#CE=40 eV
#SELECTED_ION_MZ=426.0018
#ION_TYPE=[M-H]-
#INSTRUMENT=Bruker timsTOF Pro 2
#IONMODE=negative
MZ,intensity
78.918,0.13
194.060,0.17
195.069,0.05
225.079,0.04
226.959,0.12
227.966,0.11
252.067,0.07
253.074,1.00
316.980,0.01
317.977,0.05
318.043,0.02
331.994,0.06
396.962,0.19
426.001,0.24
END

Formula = C17H18BrNO5S
Smiles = CCOc1ccc(S(=O)(=O)Nc2ccc(C(=O)OC)cc2Br)c(C)c1
